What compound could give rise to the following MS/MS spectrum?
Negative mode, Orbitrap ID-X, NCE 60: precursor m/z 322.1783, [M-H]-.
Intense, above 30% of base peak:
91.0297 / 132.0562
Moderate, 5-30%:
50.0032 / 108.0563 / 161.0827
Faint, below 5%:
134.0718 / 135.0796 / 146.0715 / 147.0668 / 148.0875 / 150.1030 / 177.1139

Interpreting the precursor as [M-H]- gives M = 322.1783 + 1.0073, i.e. 323.1856 Da.
Entry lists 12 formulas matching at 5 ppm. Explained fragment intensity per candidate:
C17H21N7 -0.8 ppm, 100%
C9H25N9O2S +1.2 ppm, 17%
C16H25N3O4 +3.3 ppm, 93%
C14H27F2N3OS +4.0 ppm, 17%
C14H22FN7O -4.4 ppm, 100%
Result: C17H21N7 (-0.8 ppm, RDBE 11). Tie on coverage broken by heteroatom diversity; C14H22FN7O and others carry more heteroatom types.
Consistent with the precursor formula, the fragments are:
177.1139 C9H13N4-, loss of C8H7N3
161.0827 C8H9N4-, loss of C9H11N3
146.0715 C8H8N3-, loss of C9H12N4
134.0718 C7H8N3-, loss of C10H12N4
132.0562 C7H6N3-, loss of C10H14N4
108.0563 C5H6N3-, loss of C12H14N4
91.0297 C5H3N2-, loss of C12H17N5
Fragment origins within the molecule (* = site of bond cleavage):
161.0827 *C1(*)CN(C)CC1c1n[nH]c(C)n1
134.0718 *N(*)c1ccc(C#N)c(C)n1
132.0562 *N(*)c1ccc(C#N)c(C)n1
108.0563 *CC(*)c1n[nH]c(C)n1
The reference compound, Cc1nc(C2CN(C)CC23CN(c2ccc(C#N)c(C)n2)C3)n[nH]1, has the formula C17H21N7.
